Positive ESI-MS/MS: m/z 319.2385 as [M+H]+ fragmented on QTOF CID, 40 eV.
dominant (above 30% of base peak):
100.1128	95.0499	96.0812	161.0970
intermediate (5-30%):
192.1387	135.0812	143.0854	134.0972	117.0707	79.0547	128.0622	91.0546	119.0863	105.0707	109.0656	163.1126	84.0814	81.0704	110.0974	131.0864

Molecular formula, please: C19H30N2O2. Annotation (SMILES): Cc1ccc(C2CCCCCN2CC(=O)N2CCCC(C)C2)o1.
